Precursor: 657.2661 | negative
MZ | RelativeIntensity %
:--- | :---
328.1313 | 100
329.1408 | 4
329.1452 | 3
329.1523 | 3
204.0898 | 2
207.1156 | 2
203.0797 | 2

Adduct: [2M-H]-
Neutral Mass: 329.1376
Formula: C17H19N3O4
Fragments: 328.1313 C17H18N3O4-
Groups: ester, amide, methoxy, pyridine, piperidine
Smiles: COC(=O)c1cccn1C1CCN(C(=O)c2ccc(O)nc2)CC1
Instrument: Bruker timsTOF Pro 2
Collision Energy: 20/40/60 eV combined
Ccs: 272.2
